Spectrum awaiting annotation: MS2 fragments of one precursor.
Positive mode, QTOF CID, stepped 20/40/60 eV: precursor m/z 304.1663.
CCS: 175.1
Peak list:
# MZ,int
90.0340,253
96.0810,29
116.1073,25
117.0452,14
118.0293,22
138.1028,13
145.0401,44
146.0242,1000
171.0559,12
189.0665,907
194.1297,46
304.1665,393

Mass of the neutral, [M+H]+ basis: 304.1663 - 1.0073 = 303.1590 Da
10 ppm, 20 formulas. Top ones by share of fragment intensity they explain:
C16H21N3O3 +2.4 ppm, 100%
C11H22ClN7O +5.2 ppm, 85%
C9H18FN9O2 +7.5 ppm, 54%
The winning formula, C16H21N3O3, shows a +2.4 ppm deviation and RDBE 8.
Going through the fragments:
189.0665 C10H9N2O2+, loss of C6H13NO
145.0401 C8H5N2O+, loss of C8H17NO2
Substructures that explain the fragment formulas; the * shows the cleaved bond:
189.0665 *c1nc2ccccc2c(=O)n1CCO
145.0401 *c1nc2ccccc2c(=O)n1*
These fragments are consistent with 3-(2-hydroxyethyl)-2-{[(oxan-2-yl)methyl]amino}-3,4-dihydroquinazolin-4-one, C16H21N3O3 (O=c1c2ccccc2nc(NCC2CCCCO2)n1CCO).
